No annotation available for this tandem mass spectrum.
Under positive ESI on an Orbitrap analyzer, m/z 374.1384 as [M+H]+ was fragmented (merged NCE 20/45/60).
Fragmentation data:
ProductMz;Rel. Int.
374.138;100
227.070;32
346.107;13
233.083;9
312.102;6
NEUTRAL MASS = 373.1314
PRECURSOR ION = C23H20NO4+
FRAGMENTS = 346.107 C21H16NO4+, 312.102 C21H14NO2+, 233.083 C16H11NO+, 227.070 C14H11O3+
NEUTRAL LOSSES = C2H4 (ethylene) to 346.107
FORMULA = C23H19NO4
RDBE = 15
GROUPS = imide; methoxy; benzene ring
SMILES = c1cc2c(cc1Oc1ccccc1OC)C(=O)N(c1ccccc1CC)C2=O
NAME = 2-(2-ethylphenyl)-5-(2-methoxyphenoxy)-1H-isoindole-1,3(2H)-dione
